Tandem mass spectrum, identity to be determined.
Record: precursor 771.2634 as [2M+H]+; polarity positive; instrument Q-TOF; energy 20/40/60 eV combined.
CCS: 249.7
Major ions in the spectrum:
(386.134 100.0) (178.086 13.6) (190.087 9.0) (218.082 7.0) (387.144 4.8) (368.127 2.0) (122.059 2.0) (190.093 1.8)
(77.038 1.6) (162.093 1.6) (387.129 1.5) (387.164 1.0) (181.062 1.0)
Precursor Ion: C38H39N6O12+
Formula: C19H19N3O6
Rdbe: 12
Smiles: COc1ccc([N+](=O)[O-])cc1NC(=O)COc1cccc(N2CCCC2=O)c1
